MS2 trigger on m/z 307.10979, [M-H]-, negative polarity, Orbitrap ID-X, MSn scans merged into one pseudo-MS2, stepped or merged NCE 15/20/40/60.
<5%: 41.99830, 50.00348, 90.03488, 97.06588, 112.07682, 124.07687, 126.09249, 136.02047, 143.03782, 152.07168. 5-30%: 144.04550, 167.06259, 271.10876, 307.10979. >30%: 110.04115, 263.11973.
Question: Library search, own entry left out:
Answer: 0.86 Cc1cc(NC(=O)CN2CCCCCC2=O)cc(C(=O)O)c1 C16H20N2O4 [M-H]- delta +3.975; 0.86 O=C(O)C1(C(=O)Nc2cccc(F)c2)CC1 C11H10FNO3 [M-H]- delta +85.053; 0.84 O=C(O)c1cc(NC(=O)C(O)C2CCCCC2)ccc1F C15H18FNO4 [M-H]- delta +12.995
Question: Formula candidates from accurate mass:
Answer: C12H22Cl2N4O (0.0 ppm), C15H17FN2O4 (-0.5 ppm), C11H21F4O3P (+2.0 ppm), C10H17F5N2O3 (+3.7 ppm); 22 CHNOPSFCl formulas within 5 ppm
Question: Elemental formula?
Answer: C15H17FN2O4
Question: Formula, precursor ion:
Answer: C15H16FN2O4-
Question: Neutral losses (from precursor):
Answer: CO2 (carbon dioxide) to 263.11973
Question: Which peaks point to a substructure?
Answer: 41.99830 = cyanate
Question: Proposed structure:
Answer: O=C(CN1CCCCCC1=O)Nc1ccc(F)c(C(=O)O)c1
